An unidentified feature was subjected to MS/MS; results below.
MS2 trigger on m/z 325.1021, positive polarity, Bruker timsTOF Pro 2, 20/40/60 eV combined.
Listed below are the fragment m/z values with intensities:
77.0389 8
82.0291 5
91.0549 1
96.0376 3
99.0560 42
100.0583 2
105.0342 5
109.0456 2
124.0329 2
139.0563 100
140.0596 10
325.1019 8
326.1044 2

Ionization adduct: [M+H]+. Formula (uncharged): C15H17FN2O3S. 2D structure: COc1ccc(CSC(C)C(=O)Nc2cc(C)no2)cc1F.
